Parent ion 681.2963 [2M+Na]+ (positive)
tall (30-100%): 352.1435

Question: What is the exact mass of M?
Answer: 329.1540
Question: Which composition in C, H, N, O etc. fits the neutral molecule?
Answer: C18H20FN3O2
Question: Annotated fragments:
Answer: 352.1435 C18H20FN3NaO2+
Question: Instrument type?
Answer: Bruker timsTOF Pro 2
Question: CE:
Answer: stepped 20/40/60 eV
Question: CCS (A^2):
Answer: 244.6
